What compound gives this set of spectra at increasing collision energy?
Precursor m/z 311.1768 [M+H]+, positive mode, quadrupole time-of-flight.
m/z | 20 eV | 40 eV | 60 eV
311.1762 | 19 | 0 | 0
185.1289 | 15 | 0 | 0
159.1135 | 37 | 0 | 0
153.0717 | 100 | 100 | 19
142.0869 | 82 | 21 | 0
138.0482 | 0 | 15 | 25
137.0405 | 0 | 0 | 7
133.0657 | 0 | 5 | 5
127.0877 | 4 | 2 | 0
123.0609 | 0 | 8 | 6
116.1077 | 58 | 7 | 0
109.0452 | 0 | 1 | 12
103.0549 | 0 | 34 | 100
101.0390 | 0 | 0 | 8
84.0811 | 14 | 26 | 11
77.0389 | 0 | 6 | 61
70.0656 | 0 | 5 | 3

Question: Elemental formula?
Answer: C16H23FN2O3
Question: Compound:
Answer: N-[1-(2-fluoro-6-methoxyphenyl)ethyl]-4-methoxypiperidine-1-carboxamide
Question: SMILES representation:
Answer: O=C(NC(C)c1c(F)cccc1OC)N1CCC(OC)CC1
